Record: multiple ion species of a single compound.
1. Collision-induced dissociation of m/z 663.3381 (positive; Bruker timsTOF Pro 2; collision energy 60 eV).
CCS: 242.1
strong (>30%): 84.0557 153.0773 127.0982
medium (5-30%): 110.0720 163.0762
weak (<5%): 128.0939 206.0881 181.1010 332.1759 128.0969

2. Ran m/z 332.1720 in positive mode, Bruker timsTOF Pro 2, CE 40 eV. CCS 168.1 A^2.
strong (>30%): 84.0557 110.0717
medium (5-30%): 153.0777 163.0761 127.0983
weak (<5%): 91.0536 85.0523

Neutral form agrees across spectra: 331.1654 from 663.3381 as [2M+H]+; 331.1647 from 332.1720 as [M+H]+.
Formula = C16H21N5O3
Fragments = from the [M+H]+ precursor, 163.0761 C10H11O2+, 153.0777 C6H9N4O+, 127.0983 C5H11N4+, 110.0717 C5H8N3+, 84.0557 C3H6N3+
Smiles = CC(NC(=O)NCCc1ccc2c(c1)OCCO2)c1nncn1C
